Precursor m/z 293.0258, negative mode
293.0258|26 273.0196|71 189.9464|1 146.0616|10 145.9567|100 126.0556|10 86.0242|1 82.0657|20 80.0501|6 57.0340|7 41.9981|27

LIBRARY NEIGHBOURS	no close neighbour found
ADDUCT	[M-H]-
NEUTRAL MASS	294.0338
FORMULA	C11H13Cl2FN2O2
FRAGMENTS	273.0196 C11H11Cl2N2O2-, 145.9567 C5H2Cl2N-, 126.0556 C6H8NO2-, 82.0657 C5H8N-, 80.0501 C5H6N-, 57.0340 C3H5O-, 41.9981 CNO-
NEUTRAL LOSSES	FH (hydrogen fluoride) to 273.0196
SMILES	CC(C)(O)C(F)CNC(=O)c1cnc(Cl)cc1Cl
NAME	(R)-4,6-DICHLORO-N-(2-FLUORO-3-HYDROXY-3-METHYLBUTYL)NICOTINAMIDE
INSTRUMENT	Orbitrap ID-X, MSn scans merged into one pseudo-MS2
COLLISION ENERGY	stepped or merged NCE 20/30/40/60
